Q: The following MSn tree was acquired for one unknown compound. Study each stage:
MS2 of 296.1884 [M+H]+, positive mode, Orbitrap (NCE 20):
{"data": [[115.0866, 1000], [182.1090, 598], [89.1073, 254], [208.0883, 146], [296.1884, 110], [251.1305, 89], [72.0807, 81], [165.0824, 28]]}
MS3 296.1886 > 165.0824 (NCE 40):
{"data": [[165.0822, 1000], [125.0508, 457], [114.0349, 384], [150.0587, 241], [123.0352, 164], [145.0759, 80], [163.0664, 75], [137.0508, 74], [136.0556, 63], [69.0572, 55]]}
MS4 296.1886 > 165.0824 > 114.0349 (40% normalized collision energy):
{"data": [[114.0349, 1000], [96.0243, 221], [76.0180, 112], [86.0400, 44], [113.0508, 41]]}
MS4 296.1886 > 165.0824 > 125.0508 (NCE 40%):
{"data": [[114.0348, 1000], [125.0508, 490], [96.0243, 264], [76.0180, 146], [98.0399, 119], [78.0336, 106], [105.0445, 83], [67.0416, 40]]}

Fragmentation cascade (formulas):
C14H23FN5O+ -(C5H13N3O)-> C9H10FN2+ -(C3H4)-> C6H6FN2+
Q: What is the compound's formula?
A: C14H22FN5O
Q: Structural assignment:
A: CN(C)CCNC(=O)NC1CCN(c2ncccc2F)C1
